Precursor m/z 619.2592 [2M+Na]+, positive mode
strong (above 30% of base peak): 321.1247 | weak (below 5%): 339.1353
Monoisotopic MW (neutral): 298.1351. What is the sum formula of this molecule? C14H22N2O3S. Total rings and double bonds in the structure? 5. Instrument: Bruker timsTOF Pro 2. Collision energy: 40 eV. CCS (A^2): 250.0.
